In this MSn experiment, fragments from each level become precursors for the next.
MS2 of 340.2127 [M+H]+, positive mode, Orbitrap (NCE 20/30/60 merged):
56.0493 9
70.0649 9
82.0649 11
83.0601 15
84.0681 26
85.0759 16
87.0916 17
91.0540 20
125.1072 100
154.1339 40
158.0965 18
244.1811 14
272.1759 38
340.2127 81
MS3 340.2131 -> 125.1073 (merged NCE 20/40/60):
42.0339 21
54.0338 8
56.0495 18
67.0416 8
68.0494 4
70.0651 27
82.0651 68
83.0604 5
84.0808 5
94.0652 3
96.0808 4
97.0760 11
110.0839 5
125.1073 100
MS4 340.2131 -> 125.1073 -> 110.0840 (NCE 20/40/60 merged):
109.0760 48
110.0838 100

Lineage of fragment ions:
C19H26N5O+ -(C12H13N3O)-> C7H13N2+ -(CH3)-> C6H10N2+
Formula: C19H25N5O
Smiles: O=C(C(c1ccccc1)n1cccn1)N1CCC(N2CCNCC2)C1
